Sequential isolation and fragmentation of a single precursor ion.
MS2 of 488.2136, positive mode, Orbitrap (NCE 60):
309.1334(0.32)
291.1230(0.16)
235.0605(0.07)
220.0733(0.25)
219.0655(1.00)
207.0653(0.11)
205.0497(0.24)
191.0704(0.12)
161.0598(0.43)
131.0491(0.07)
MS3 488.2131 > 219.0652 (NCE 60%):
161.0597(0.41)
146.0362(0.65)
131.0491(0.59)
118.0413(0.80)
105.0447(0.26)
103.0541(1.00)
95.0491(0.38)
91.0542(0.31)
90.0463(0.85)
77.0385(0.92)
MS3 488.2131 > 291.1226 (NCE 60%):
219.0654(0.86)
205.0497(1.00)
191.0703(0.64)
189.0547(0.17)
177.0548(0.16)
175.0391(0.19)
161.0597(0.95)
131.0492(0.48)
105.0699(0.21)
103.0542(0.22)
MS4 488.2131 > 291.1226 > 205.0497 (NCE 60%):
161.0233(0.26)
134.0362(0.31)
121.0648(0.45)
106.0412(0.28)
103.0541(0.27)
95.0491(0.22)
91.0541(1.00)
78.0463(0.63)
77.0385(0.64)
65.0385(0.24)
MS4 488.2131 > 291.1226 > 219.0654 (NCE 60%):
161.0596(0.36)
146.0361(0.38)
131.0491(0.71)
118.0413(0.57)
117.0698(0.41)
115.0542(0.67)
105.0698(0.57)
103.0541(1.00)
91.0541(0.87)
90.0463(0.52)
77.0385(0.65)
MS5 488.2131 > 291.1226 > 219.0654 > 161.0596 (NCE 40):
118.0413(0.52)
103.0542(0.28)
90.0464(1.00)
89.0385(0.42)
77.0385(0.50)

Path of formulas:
C22H34NO11+ -(C10H23NO7)-> C12H11O4+
C22H34NO11+ -(C6H15NO6)-> C16H19O5+ -(C5H10O)-> C11H9O4+
C22H34NO11+ -(C6H15NO6)-> C16H19O5+ -(C4H8O)-> C12H11O4+ -(C2H2O2)-> C10H9O2+
ADDUCT	[M+NH4]+
FORMULA	C22H30O11
NP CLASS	Shikimates and Phenylpropanoids; Coumarins; Simple coumarins
SMILES	COc1cc2oc(=O)ccc2c(OC)c1CC(O)C(C)(C)OC1OC(CO)C(O)C(O)C1O
REPORTED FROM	Toddalia asiatica
